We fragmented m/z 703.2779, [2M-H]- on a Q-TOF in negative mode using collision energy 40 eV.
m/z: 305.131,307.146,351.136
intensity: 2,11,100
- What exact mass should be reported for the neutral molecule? 352.1423
- What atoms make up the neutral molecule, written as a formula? C20H20N2O4
- Major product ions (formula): 351.136 C20H19N2O4-; 307.146 C19H19N2O2-
- Propose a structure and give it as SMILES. CN(C)C(=O)c1cccc(C(=O)Nc2ccc(C3CC3C(=O)O)cc2)c1
